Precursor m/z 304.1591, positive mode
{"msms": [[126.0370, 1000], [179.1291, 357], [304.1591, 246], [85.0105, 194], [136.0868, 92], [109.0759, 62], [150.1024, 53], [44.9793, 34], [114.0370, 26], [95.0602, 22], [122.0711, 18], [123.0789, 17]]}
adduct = [M+H]+
formula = C15H21N5S
fragments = 179.1291 C9H15N4+, 150.1024 C8H12N3+, 136.0868 C7H10N3+, 126.0370 C6H8NS+
smiles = Cc1nc(C)c(CN2CCN(c3ncncc3C)CC2)s1
instrument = Orbitrap ID-X
collision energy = NCE 20/30/60 merged
